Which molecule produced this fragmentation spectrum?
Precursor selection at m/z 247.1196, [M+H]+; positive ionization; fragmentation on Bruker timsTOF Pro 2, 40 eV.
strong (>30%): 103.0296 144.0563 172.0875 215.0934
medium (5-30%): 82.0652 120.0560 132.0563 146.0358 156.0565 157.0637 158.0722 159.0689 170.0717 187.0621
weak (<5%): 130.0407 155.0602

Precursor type [M+H]+; M(neutral) = 247.1196 - 1.0073 = 246.1123 Da.
Searched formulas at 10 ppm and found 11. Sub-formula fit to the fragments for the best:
C12H14N4O2 +2.6 ppm, 100%
C10H19N2O3P -4.1 ppm, 88%
C11H19ClN2O2 -4.8 ppm, 81%
C12H14N4O2 accounts for the largest share of fragment intensity and is selected (+2.6 ppm, RDBE 8).
Interpretation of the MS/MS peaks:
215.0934 C11H11N4O+, loss of methanol (CH4O)
187.0621 C9H7N4O+, loss of C3H8O
172.0875 C10H10N3+, loss of C2H5NO2
144.0563 C8H6N3+, loss of C4H9NO2
132.0563 C7H6N3+, loss of C5H9NO2
120.0560 C6H6N3+, loss of C6H9NO2
103.0296 C6H3N2+, loss of C6H12N2O2
Output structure C1CN(C(=O)OC)CC1Nc1ccc(C#N)cn1, formula C12H14N4O2.
